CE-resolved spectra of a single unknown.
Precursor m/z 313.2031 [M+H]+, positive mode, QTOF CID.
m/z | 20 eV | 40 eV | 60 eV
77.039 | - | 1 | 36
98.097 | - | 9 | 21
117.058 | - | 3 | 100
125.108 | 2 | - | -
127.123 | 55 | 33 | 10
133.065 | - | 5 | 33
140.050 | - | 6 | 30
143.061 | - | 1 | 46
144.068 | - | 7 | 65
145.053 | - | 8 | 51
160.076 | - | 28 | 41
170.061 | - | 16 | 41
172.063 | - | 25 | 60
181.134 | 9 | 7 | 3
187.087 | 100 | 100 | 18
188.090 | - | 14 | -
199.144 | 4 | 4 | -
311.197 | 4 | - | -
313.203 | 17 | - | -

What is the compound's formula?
C18H24N4O
What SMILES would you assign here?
N1(C2CC2)CCN(Cc2c[nH]nc2-c2ccc(OC)cc2)CC1
